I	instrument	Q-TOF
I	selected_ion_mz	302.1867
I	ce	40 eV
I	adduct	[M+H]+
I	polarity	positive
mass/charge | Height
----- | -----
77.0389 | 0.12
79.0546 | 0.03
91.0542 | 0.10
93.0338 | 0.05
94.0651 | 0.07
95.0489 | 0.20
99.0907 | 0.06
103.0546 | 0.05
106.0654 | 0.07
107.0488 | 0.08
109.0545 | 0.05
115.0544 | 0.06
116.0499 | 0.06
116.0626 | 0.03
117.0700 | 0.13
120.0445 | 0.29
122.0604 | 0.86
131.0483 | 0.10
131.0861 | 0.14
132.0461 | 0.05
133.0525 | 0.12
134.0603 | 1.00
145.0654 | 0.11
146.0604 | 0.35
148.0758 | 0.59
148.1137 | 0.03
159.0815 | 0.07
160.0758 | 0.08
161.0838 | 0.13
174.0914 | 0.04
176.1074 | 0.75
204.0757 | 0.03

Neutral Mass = 301.1790
Formula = C17H23N3O2
Precursor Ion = C17H24N3O2+
Fragments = 176.1074 C11H14NO+, 148.0758 C9H10NO+, 146.0604 C9H8NO+, 134.0603 C8H8NO+, 131.0861 C10H11+, 122.0604 C7H8NO+, 120.0445 C7H6NO+, 95.0489 C6H7O+
Diagnostic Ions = 77.0389 = phenyl
Smiles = CC(C)Cc1noc(CNc2ccccc2OCC2CC2)n1
Name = 2-(cyclopropylmethoxy)-N-{[3-(2-methylpropyl)-1,2,4-oxadiazol-5-yl]methyl}aniline
